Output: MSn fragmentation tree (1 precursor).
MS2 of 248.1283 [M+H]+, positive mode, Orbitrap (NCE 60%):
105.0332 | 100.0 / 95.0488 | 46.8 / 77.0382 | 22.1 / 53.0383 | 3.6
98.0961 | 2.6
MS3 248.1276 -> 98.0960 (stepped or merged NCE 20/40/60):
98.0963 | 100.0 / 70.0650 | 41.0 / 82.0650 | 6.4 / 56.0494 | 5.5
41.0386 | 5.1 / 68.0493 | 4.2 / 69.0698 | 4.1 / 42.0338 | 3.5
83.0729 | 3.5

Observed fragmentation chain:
C14H18NO3+ -(C8H6O3)-> C6H12N+
MolecularFormula: C14H17NO3
Annotation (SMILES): CC1(C(=O)O)CCCN(C(=O)c2ccccc2)C1
